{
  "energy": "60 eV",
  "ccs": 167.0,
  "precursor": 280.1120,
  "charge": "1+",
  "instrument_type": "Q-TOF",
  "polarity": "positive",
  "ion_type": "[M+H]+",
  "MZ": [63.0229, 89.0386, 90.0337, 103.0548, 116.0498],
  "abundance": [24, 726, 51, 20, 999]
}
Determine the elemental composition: C13H17N3O2S. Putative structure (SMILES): N#Cc1cccc(CNCCN2CCCS2(=O)=O)c1.
